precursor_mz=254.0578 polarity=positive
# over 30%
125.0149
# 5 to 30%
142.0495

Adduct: [M+H]+
Neutral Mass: 253.0506
Formula: C12H12ClNO3
Precursor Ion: C12H13ClNO3+
Diagnostic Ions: 125.0149 = chlorobenzyl
Groups: carboxylic acid; lactam; benzene ring; aryl chloride
Name: 1-(4-chlorobenzyl)-5-oxopyrrolidine-3-carboxylic acid
Smiles: O=C(O)C1CC(=O)N(Cc2ccc(Cl)cc2)C1
Instrument: Orbitrap ID-X
Collision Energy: 30% (normalized)
